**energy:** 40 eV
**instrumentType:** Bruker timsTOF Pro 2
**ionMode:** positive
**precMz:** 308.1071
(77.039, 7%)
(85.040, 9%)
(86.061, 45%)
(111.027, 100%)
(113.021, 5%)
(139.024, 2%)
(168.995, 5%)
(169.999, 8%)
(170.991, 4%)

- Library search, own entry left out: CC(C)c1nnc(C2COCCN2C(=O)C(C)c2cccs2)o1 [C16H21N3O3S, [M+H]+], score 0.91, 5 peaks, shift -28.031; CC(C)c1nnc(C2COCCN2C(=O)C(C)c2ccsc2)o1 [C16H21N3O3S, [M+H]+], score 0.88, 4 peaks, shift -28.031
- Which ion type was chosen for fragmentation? [M+H]+
- Write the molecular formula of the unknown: C14H17N3O3S
- Major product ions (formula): 111.027 C6H7S+; 86.061 C4H8NO+; 85.040 C3H5N2O+
- What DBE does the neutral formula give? 8
- Structure, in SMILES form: CC(C(=O)N1CCOCC1c1nnc(C)o1)c1cccs1
